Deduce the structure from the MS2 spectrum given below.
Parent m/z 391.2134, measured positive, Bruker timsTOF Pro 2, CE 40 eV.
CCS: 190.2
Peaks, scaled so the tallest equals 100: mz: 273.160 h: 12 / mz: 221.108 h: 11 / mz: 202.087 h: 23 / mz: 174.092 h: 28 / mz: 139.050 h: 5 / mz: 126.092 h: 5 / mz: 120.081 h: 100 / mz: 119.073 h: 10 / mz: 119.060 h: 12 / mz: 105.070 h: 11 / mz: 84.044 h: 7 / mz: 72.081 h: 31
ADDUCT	[M+H]+
NEUTRAL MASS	390.2056
FRAGMENTS	174.092 C11H12NO+; 120.081 C8H10N+; 72.081 C4H10N+
FORMULA	C23H26N4O2
RDBE	13
GROUPS	amide, lactam, benzene ring, imidazole
SMILES	CC(C)N1CC(C(=O)NCc2ccc(Cn3cnc4ccccc43)cc2)CC1=O
NAME	N-({4-[(1H-1,3-benzodiazol-1-yl)methyl]phenyl}methyl)-5-oxo-1-(propan-2-yl)pyrrolidine-3-carboxamide
